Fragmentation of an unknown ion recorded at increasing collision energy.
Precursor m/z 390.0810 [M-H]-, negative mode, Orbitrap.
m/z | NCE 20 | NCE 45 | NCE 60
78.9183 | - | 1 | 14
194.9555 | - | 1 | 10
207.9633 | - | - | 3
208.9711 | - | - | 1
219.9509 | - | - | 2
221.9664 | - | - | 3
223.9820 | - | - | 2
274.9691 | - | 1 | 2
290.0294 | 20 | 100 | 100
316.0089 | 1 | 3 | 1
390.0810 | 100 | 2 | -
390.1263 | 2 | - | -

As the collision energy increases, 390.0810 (C18H21BrN3O2-) gives way to 290.0294 (C13H13BrN3-) as the dominant ion.
fragments: 290.0294 C13H13BrN3-, 78.9183 Br-
formula: C18H22BrN3O2
smiles: CC(C)(C)OC(=O)N1C2CCC(C2)C1c1nc2ccc(Br)cc2[nH]1
